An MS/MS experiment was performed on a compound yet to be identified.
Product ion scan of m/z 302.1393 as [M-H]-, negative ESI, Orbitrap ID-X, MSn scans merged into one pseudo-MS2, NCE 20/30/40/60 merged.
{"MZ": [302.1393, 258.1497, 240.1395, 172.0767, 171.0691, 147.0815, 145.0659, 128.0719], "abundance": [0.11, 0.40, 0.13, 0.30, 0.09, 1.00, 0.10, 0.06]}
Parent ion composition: C17H20NO4-. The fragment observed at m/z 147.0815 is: C10H11O-. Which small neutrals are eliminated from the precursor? CO2 (carbon dioxide) to 258.1497. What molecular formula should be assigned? C17H21NO4. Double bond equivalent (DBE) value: 8. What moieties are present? carboxylic acid; amide; benzene ring; piperidine. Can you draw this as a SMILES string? c1c(C)c(C)cc2c1CC(C(=O)N1CCCC(C(=O)O)C1)O2.
